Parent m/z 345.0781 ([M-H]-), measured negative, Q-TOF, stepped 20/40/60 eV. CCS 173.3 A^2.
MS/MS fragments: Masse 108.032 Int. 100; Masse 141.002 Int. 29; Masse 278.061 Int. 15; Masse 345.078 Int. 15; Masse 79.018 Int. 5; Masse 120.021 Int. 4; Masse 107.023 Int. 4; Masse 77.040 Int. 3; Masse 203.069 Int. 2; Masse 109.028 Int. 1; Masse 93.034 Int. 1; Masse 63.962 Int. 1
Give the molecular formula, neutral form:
C14H14N6O3S
Structure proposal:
O=S(=O)(c1ccccc1)N1CCCC1c1nc(-c2c[nH]nn2)no1
